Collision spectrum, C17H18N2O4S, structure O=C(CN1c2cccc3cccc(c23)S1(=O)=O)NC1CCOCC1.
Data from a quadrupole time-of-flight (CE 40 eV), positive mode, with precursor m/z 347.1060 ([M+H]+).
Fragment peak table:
	218.0275=100 C11H8NO2S+
	154.0660=29 C11H8N+
	127.0548=15 C10H7+
	173.0298=10 C10H7NS+
	220.0249=7
	85.0650=5 C5H9O+
	67.0544=3 C5H7+
	172.0219=3 C10H6NS+
	170.0606=2
	201.0247=2 C11H7NOS+
